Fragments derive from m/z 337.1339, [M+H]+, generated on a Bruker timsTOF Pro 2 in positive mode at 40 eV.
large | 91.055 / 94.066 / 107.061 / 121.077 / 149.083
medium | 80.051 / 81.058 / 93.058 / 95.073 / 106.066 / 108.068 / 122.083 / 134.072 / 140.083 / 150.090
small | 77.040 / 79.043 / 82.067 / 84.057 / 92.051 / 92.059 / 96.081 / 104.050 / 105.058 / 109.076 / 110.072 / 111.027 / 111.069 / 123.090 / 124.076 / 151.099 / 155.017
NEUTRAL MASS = 336.1256
CANDIDATE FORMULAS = C15H20N4O3S (+3.0 ppm), C14H22ClFN2O4 (+4.2 ppm), C13H17FN8S (-4.4 ppm); 63 CHNOPSFCl formulas within 10 ppm
FORMULA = C15H20N4O3S
SMILES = COC1CN(S(=O)(=O)c2ccccc2C)CC1c1cn(C)nn1
NAME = 4-[(3S,4S)-4-methoxy-1-(2-methylbenzenesulfonyl)pyrrolidin-3-yl]-1-methyl-1H-1,2,3-triazole
